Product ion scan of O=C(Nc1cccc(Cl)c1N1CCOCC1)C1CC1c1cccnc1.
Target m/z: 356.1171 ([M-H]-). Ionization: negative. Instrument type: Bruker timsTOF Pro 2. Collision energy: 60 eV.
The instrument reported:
116.050 <999> C8H6N-
151.006 <392> C7H4ClN2-
118.067 <329> C8H8N-
144.044 <114> C9H6NO-
142.004 <72>
115.028 <68> C7H3N2-
131.061 <68> C8H7N2-
117.046 <60>
Collision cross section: 187.6
